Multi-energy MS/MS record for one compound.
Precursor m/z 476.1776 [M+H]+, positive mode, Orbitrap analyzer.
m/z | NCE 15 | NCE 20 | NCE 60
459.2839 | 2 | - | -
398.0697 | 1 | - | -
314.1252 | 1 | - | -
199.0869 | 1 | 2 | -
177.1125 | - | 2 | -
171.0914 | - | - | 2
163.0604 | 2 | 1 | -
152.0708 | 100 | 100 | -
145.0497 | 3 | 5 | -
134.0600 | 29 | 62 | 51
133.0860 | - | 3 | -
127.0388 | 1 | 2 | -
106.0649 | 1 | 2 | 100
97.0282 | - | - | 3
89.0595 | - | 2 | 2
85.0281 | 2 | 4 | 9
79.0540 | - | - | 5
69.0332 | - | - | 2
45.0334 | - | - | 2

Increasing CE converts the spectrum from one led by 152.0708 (C8H10NO2+) to one led by 106.0649 (C7H8N+).
{"fragments": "152.0708 C8H10NO2+, 134.0600 C8H8NO+, 106.0649 C7H8N+", "formula": "C20H29NO12", "smiles": "C1(COC2OC(CO)C(O)C(O)C2O)OC(OC(C(N)=O)c2ccccc2)C(O)C(O)C1O"}
